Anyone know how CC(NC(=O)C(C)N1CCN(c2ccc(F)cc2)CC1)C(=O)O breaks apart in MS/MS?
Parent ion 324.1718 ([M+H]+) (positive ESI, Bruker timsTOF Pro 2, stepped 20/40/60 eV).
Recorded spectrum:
84.081:0.27;
95.029:0.06;
122.040:0.23;
136.056:0.03;
138.072:0.08;
150.072:0.30;
163.068:0.03;
164.088:0.03;
177.082:0.02;
178.090:0.15;
192.106:0.03;
207.130:1.00;
324.172:0.53
